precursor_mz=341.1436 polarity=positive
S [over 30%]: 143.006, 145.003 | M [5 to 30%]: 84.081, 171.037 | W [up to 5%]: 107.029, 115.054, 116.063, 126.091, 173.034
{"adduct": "[M+H]+", "formula": "C17H22ClFN2O2", "precursor_ion": "C17H23ClFN2O2+", "diagnostic_ions": "84.081 = tetrahydropyridinium (piperidine type)", "rdbe": "7", "smiles": "CC(=O)NC1CCCN(C(=O)C(C)(C)c2ccc(Cl)cc2F)C1", "instrument": "Bruker timsTOF Pro 2", "collision_energy": "60 eV", "ccs": "174.1"}
